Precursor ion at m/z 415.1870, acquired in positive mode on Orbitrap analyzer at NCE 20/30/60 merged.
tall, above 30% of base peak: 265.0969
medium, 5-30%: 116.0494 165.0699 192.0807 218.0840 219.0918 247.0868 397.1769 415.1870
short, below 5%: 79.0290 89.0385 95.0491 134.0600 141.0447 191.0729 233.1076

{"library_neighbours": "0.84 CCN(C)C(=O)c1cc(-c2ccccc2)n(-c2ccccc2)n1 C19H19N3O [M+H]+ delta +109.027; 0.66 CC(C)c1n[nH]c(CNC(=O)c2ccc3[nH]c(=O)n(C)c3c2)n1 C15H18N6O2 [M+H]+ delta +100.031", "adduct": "[M+H]+", "formula": "C23H22N6O2", "precursor_ion": "C23H23N6O2+", "fragments": "397.1769 C23H21N6O+, 247.0868 C16H11N2O+, 219.0918 C15H11N2+, 218.0840 C15H10N2+", "smiles": "CN(C)C(=O)Cn1ccc(NC(=O)c2cc(-c3ccccc3)n(-c3ccccc3)n2)n1"}
